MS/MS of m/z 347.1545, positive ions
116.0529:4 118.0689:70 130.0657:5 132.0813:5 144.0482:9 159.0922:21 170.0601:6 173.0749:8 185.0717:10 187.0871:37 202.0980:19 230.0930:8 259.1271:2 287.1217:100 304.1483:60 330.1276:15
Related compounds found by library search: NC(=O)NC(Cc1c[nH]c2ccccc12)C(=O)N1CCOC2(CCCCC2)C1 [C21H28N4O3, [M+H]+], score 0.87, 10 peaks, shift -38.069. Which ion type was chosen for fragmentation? [M+H]+. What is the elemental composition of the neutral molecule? C17H22N4O2S. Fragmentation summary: 304.1483 C16H22N3OS+, 287.1217 C16H19N2OS+, 118.0689 C5H12NS+. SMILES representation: CSC1CCN(C(=O)C(Cc2c[nH]c3ccccc23)NC(N)=O)C1. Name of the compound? [3-(1H-indol-3-yl)-1-[3-(methylsulfanyl)pyrrolidin-1-yl]-1-oxopropan-2-yl]urea. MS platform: Bruker timsTOF Pro 2. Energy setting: 20 eV. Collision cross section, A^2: 178.7.
